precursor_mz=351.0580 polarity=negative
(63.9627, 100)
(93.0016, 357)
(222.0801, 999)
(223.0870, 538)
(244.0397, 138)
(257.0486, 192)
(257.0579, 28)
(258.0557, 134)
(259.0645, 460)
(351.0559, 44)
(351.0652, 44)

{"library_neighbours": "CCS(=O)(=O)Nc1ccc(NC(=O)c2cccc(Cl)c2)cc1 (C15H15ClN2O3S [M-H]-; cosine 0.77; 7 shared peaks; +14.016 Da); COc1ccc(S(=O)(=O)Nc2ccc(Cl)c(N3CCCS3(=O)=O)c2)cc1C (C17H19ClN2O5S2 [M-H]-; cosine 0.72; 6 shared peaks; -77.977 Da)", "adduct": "[M-H]-", "candidate_formulas": "C16H17ClN2O3S (+1.2 ppm), C22H9FN2O2 (+1.3 ppm), C11H17ClF4N2O2S (+4.9 ppm), C12H19Cl2N4O2P (+8.5 ppm); 138 CHNOPSFCl formulas within 10 ppm", "formula": "C16H17ClN2O3S", "name": "4-chloro-N-(4-ethanesulfonamido-3-methylphenyl)benzamide", "smiles": "CCS(=O)(=O)Nc1ccc(NC(=O)c2ccc(Cl)cc2)cc1C", "instrument": "Bruker timsTOF Pro 2", "collision_energy": "40 eV", "ccs": "183.6"}
